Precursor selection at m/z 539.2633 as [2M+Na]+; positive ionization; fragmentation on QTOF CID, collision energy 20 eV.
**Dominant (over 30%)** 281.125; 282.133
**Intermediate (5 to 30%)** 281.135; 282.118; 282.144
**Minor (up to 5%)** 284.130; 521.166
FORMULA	C15H18N2O2
